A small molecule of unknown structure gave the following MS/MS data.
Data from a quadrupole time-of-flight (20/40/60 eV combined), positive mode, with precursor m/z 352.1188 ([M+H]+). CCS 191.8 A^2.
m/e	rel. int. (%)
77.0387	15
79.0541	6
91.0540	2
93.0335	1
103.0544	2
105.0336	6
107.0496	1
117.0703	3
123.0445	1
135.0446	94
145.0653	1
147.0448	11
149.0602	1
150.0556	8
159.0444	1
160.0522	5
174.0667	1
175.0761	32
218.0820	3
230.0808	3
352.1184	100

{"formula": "C20H17NO5", "groups": "amide; benzene ring", "smiles": "CCc1ccc2oc(C(=O)NCc3ccc4c(c3)OCO4)cc(=O)c2c1"}
